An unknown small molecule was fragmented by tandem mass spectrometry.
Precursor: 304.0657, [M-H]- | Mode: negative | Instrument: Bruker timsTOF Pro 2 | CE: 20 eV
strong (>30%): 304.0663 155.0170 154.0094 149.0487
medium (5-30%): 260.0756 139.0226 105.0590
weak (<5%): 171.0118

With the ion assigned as [M-H]-, the free molecule has mass 304.0657 + 1.0073 = 305.0730.
Neutral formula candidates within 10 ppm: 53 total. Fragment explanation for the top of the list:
C8H15N7O2S2 +0.4 ppm, 100%
C15H15NO4S +2.6 ppm, 100%
C10H16ClN5O2S +5.4 ppm, 100%
Fragments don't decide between C15H15NO4S and C8H15N7O2S2 here. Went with C15H15NO4S (+2.6 ppm, RDBE 9).
Candidate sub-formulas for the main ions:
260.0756 C14H14NO2S-, loss of carbon dioxide (CO2)
155.0170 C7H7O2S-, loss of C8H7NO2
154.0094 C7H6O2S-, loss of C8H8NO2
149.0487 C8H7NO2-, loss of C7H7O2S
139.0226 C7H7OS-, loss of C8H7NO3
Substructure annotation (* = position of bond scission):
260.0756 *c1ccc(N(C)S(=O)(=O)c2ccc(C)cc2)cc1
155.0170 *S(=O)(=O)c1ccc(C)cc1
154.0094 *S(=O)(=O)c1ccc(C)cc1
149.0487 *N(C)c1ccc(C(=O)O)cc1
Name: 4-(N-methyl-4-methylbenzenesulfonamido)benzoic acid; Formula: C15H15NO4S; SMILES: Cc1ccc(S(=O)(=O)N(C)c2ccc(C(=O)O)cc2)cc1
